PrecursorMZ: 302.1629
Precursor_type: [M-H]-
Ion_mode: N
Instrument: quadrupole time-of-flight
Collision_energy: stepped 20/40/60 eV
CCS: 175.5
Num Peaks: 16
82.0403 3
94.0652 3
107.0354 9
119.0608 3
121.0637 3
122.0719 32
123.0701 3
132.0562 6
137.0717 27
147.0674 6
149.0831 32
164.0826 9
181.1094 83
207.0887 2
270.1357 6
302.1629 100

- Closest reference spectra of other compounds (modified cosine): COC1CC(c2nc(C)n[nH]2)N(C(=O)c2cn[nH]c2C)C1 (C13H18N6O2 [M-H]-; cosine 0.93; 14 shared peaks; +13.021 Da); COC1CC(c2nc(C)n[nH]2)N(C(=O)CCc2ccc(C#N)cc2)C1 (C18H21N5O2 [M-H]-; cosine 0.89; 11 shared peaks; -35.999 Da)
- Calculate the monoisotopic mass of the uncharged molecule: 303.1695
- Formulas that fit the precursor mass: C10H24F3N5S (-0.9 ppm), C12H22FN5O3 (-1.6 ppm), C15H21N5O2 (+2.1 ppm), C15H29NOS2 (+3.7 ppm), C12H25ClF3N3 (+4.2 ppm); 14 CHNOPSFCl formulas within 10 ppm
- What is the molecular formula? C15H21N5O2
- Fragment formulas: 270.1357 C14H16N5O-, 181.1094 C8H13N4O-, 164.0826 C8H10N3O-, 149.0831 C7H9N4-, 137.0717 C7H9N2O-, 132.0562 C7H6N3-, 122.0719 C6H8N3-, 107.0354 C4H3N4-
- Functional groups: amide, methoxy, pyrrolidine
- Write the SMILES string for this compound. COC1CC(c2nc(C)n[nH]2)N(C(=O)c2[nH]c(C)cc2C)C1
